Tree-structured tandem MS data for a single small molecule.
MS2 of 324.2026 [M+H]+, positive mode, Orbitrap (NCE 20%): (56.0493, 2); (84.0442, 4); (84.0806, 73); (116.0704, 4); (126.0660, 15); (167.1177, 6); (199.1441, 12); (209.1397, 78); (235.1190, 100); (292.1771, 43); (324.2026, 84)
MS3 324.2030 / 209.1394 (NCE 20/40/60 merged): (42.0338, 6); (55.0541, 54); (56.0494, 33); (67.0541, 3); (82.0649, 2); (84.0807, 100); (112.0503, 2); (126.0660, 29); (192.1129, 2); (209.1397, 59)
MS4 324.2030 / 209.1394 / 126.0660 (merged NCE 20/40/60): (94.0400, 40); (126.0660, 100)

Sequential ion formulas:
C15H26N5O3+, minus C5H9NO2 gives C10H17N4O+, minus C5H9N gives C5H8N3O+
Q: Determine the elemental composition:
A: C15H25N5O3
Q: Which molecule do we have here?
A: N-(3-METHOXYPROPYL)-4-[(3-METHOXYPYRAZIN-2-YL)AMINO]PIPERIDINE-1-CARBOXAMIDE
Q: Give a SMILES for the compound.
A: COCCCNC(=O)N1CCC(Nc2nccnc2OC)CC1
